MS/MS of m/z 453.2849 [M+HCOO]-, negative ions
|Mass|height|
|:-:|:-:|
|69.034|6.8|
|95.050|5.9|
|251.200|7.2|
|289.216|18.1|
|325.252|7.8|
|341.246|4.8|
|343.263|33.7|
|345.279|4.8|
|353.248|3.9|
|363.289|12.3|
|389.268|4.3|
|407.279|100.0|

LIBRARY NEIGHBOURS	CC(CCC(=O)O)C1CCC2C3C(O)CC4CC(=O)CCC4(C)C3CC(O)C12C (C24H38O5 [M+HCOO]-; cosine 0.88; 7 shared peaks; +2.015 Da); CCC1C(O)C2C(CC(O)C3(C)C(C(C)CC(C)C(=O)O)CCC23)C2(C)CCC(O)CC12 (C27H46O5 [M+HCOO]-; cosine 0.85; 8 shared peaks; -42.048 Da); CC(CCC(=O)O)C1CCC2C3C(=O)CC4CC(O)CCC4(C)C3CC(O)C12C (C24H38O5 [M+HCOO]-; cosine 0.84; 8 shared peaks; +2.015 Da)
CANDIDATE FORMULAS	C24H40O5 (-2.1 ppm), C17H40N6O3S (-3.8 ppm), C25H44S2 (-4.3 ppm); 16 CHNOPSFCl formulas within 5 ppm
FORMULA	C24H40O5
FRAGMENTS	407.279 C24H39O5-, 363.289 C23H39O3-, 343.263 C23H35O2-, 325.252 C23H33O-, 289.216 C19H29O2-, 251.200 C16H27O2-, 95.050 C6H7O-, 69.034 C4H5O-
CLASS	Lipids and lipid-like molecules > Steroids and steroid derivatives > Bile acids, alcohols and derivatives
SMILES	CC(CCC(=O)O)C1CCC2C3C(O)CC4CC(O)CCC4(C)C3CC(O)C12C
REPORTED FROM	Homo sapiens, Caenorhabditis elegans
INSTRUMENT	Orbitrap ID-X
COLLISION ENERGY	60% (normalized)
